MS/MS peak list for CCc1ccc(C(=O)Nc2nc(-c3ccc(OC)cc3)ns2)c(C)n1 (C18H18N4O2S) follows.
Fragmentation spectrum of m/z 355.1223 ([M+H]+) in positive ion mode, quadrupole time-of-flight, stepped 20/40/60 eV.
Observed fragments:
355.124 999 C18H19N4O2S+
222.071 373
190.098 156
189.090 71
148.077 371 C9H10NO+
147.093 100 C9H11N2+
146.079 35
121.089 121 C8H11N+
120.081 260 C8H10N+
106.066 33 C7H8N+
